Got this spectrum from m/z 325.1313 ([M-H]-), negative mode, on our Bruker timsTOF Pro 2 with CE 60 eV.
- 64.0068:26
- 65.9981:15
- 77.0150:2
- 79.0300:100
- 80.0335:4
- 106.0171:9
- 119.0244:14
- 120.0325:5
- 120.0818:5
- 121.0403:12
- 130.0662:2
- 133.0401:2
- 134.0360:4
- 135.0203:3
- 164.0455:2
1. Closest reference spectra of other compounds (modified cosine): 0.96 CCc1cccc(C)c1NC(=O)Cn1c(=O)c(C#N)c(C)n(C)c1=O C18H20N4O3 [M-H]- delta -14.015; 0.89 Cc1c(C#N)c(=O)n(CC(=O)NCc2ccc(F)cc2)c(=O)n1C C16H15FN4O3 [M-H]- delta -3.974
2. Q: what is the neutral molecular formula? C17H18N4O3
3. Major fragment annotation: 134.0360 C6H4N3O-; 121.0403 C6H5N2O-; 120.0818 C8H10N-; 120.0325 C6H4N2O-; 119.0244 C6H3N2O-
4. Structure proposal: c1(C)ccc(NC(=O)Cn2c(=O)c(C#N)c(C)n(C)c2=O)c(C)c1
